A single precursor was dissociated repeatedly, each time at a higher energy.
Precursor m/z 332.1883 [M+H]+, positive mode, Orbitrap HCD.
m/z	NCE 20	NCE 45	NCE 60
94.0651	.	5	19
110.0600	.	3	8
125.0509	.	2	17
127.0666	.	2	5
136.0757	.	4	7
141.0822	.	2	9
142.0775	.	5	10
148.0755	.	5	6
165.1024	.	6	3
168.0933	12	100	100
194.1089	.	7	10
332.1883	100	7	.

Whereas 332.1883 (C17H23FN5O+) is the most intense fragment under gentle conditions, 168.0933 (C8H11FN3+) prevails under harsh ones.
1. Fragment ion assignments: 194.1089 C10H13FN3+; 168.0933 C8H11FN3+; 125.0509 C6H6FN2+; 94.0651 C6H8N+
2. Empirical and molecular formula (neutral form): C17H22FN5O
3. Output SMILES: c1c(CN2CCN(c3nc(C)nc(C)c3F)CC2)ccn(C)c1=O
